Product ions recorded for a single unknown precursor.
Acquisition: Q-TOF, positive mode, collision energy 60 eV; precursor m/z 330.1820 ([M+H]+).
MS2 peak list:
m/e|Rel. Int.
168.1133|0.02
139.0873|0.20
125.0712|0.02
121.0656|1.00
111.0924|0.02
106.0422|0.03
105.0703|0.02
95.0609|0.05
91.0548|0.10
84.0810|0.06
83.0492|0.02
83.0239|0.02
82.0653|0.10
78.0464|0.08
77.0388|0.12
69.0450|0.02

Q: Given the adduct [M+H]+, what is the neutral mass? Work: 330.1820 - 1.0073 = 329.1747 Da.
For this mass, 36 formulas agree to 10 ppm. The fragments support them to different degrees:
C11H23N9OS +0.3 ppm, 100%
C15H24FN3O4 -1.1 ppm, 100%
C18H23N3O3 +2.4 ppm, 100%
Fragment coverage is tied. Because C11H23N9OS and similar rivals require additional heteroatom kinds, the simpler C18H23N3O3 is chosen (+2.4 ppm; RDBE 9).
Main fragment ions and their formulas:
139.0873 C7H11N2O+, loss of C11H13NO2
121.0656 C8H9O+, loss of C10H15N3O2; methoxybenzyl
91.0548 C7H7+, loss of C11H17N3O3; benzyl/tropylium
84.0810 C5H10N+, loss of C13H14N2O3; tetrahydropyridinium (piperidine type)
82.0653 C5H8N+, loss of C13H16N2O3
78.0464 C6H6+, loss of C12H18N3O3
77.0388 C6H5+, loss of C12H19N3O3; phenyl
Annotated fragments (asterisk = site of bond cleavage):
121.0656 *Cc1ccc(OC)cc1
91.0548 *Cc1ccc(*)cc1
84.0810 *C1CCCN(*)C1
82.0653 *C1CCCN(*)C1
Formula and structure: C18H23N3O3; COc1ccc(CCC(=O)N2CCCC(c3nc(C)no3)C2)cc1
